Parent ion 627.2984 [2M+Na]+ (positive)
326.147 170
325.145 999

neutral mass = 302.1543
formula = C16H19FN4O
groups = amide; benzene ring; piperidine; aryl fluoride
smiles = Cc1nc(C2CCCCN2C(=O)Cc2ccccc2F)n[nH]1
name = 2-(2-fluorophenyl)-1-[2-(5-methyl-1H-1,2,4-triazol-3-yl)piperidin-1-yl]ethan-1-one
instrument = Bruker timsTOF Pro 2
collision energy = 60 eV
ccs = 236.1
